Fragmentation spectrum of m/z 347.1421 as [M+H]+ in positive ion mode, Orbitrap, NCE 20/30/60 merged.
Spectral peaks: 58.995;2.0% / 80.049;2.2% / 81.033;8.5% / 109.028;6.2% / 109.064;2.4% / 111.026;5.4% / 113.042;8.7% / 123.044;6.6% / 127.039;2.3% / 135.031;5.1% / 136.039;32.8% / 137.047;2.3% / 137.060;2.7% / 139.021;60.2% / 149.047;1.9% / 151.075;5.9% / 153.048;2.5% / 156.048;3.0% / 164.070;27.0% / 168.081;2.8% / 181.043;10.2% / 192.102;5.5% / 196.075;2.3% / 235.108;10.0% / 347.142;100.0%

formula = C18H22N2O3S
groups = amide; benzene ring; thiophene
smiles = CCOc1ccc(C=NNC(=O)c2csc(C)c2C)c(OCC)c1
name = N'-(2,4-diethoxybenzylidene)-4,5-dimethyl-3-thiophenecarbohydrazide
